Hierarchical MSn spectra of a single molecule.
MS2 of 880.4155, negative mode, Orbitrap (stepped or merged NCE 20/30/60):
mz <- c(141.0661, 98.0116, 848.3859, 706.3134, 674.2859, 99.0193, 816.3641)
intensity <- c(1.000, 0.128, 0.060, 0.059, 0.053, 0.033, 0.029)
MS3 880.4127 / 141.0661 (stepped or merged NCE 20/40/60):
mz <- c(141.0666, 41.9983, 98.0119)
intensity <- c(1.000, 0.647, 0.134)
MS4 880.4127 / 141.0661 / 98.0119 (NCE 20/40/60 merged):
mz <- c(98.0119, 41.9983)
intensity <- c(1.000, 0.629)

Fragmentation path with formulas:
C49H54N9O7-, minus C43H45N7O5 gives C6H9N2O2-, minus C3H7 gives C3H2N2O2-
Q: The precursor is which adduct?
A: [M-H]-
Q: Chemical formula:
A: C49H55N9O7
Q: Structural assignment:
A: c1nc(C2CCCN2C(=O)C(NC(=O)OC)C(C)C)[nH]c1-c1ccc2c(c1)cc1n2C(c2ccccc2)Oc2cc(-c3cnc(C4CCCN4C(=O)C(NC(=O)OC)C(C)C)[nH]3)ccc2-1
Q: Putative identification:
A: Elbasvir
